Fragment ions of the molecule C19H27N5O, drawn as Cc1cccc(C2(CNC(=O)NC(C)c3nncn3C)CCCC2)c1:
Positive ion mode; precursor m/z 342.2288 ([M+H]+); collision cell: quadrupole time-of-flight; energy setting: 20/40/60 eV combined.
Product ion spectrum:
m/e          Abund        ion
84.056       100          C3H6N3+
153.078      91           C6H9N4O+
127.098      87           C5H11N4+
110.072      76           C5H8N3+
190.159      23           C13H20N+
105.071      21           C8H9+
342.230      17           C19H28N5O+
173.133      9            C13H17+
